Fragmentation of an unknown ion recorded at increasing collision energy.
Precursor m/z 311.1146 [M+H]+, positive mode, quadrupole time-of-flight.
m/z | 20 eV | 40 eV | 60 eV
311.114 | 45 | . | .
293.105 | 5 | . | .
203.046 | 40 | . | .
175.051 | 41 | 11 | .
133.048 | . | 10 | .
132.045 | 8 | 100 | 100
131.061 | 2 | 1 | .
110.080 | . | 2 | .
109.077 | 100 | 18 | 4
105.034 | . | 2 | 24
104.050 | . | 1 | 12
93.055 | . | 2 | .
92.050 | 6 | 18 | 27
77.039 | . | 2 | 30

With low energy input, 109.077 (C6H9N2+) is the prominent product ion; with high energy input, 132.045 (C8H6NO+) is.
Product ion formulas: 203.046 C10H7N2O3+; 175.051 C9H7N2O2+; 132.045 C8H6NO+; 109.077 C6H9N2+; 92.050 C6H6N+; 77.039 C6H5+. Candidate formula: C16H14N4O3. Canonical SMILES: O=C(Cn1c(=O)[nH]c(=O)c2ccccc21)NCc1ccccn1.
